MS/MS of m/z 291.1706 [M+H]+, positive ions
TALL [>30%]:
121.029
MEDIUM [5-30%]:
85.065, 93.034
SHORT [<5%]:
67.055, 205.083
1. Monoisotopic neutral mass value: 290.1630
2. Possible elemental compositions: C16H22N2O3 (+1.0 ppm), C13H23FN2O4 (-3.0 ppm), C14H27O4P (-4.7 ppm), C15H27ClO3 (-5.3 ppm); 14 CHNOPSFCl formulas within 10 ppm
3. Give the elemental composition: C16H22N2O3
4. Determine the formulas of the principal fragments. 121.029 C7H5O2+, 93.034 C6H5O+, 85.065 C5H9O+, 67.055 C5H7+
5. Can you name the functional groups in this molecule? amide, primary amine, benzene ring, pyrrolidine
6. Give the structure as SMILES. NC1CCN(C(=O)c2ccc(OCC3CCCO3)cc2)C1
7. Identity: (3S)-1-{4-[(oxolan-2-yl)methoxy]benzoyl}pyrrolidin-3-amine
8. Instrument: Bruker timsTOF Pro 2
9. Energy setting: 40 eV
10. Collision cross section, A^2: 174.3
